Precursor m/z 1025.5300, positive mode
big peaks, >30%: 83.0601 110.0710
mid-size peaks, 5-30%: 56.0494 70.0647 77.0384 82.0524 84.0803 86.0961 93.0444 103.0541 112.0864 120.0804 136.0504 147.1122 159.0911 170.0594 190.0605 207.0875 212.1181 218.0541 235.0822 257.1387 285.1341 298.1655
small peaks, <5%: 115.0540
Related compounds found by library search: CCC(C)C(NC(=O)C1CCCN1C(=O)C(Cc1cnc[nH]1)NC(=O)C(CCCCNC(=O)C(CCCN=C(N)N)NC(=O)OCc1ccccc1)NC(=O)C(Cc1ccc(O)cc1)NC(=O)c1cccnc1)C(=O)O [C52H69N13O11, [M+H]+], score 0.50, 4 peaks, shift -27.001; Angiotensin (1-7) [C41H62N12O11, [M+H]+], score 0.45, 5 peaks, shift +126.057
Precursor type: [M+H]+
Candidate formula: C50H68N14O10
Are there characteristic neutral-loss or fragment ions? 159.0911 = tryptophan immonium; 120.0804 = phenylalanine immonium; 110.0710 = histidine immonium; 77.0384 = phenyl
What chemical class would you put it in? Organic acids and derivatives > Carboxylic acids and derivatives > Amino acids, peptides, and analogues
Assigned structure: C(CCN=C(N)N)C1NC(=O)C(Cc2ccccc2)NC(=O)C(Cc2cnc[nH]2)NC(=O)C(NC(=O)C(CCCC)NC(C)=O)CC(=O)NCCCCC(C(=O)O)NC(=O)C(Cc2c[nH]c3ccccc23)NC1=O
Common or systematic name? Bremelanotide
MS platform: Orbitrap ID-X, MSn scans merged into one pseudo-MS2
Collision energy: stepped or merged NCE 20/40/45/60
